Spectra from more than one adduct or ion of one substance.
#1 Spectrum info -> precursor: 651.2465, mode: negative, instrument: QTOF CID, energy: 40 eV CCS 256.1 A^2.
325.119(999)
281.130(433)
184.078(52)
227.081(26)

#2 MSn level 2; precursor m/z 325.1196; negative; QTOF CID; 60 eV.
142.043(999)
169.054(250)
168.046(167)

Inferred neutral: 326.1269 from 651.2465 as [2M-H]-, 326.1269 from 325.1196 as [M-H]-
Molecular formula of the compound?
C18H18N2O4
For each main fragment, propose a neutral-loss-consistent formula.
from the [M-H]- precursor, 169.054 C11H7NO-; 168.046 C11H6NO-
Suggested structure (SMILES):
C1CN(C(=O)c2cncc(-c3ccc(OC)cc3)c2)CC1C(=O)O
